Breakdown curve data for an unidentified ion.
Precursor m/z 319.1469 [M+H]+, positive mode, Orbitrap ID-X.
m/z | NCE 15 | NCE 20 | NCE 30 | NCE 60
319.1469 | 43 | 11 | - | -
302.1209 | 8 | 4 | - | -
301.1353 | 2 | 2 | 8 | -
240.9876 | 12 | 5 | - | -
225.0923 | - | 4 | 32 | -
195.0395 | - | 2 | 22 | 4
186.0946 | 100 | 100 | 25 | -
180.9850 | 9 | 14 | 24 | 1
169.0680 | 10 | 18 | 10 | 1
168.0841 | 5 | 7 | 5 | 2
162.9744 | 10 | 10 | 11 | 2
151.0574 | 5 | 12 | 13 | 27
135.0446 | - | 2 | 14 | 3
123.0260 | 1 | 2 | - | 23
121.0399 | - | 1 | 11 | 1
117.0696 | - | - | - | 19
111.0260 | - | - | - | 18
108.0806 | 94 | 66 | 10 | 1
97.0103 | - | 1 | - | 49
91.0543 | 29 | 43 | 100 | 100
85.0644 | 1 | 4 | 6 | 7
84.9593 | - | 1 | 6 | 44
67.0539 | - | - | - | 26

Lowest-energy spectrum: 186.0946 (C9H16NOS+) on top. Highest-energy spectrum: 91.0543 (C7H7+) on top.
- Molecular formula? C17H22N2O2S
- Proposed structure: O=C(NCCC(CCO)c1cccs1)NCc1ccccc1
- Compound: 1-benzyl-3-(5-hydroxy-3-(thiophen-2-yl)pentyl)urea
